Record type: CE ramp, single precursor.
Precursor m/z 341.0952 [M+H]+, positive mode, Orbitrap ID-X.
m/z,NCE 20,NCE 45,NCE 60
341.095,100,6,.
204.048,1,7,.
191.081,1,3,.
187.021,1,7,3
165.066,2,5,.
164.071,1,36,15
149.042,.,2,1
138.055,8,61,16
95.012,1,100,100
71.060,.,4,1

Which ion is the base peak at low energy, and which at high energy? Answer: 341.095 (C18H17N2O3S+) and 95.012 (C5H3O2+), respectively.
FRAGMENTS: 164.071 C9H10NO2+; 138.055 C7H8NO2+; 95.012 C5H3O2+
FORMULA: C18H16N2O3S
SMILES: O=C(c1ccco1)N1CCN(c2csc3ccccc3c2=O)CC1
